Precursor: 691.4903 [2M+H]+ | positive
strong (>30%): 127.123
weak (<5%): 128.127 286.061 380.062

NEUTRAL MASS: 345.2416
FORMULA: C20H31N3O2
SMILES: CC(C)(CO)C(CNC(=O)N1CCN2CCCC2C1)c1ccccc1
INSTRUMENT: Bruker timsTOF Pro 2
COLLISION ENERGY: 60 eV
CCS: 264.1
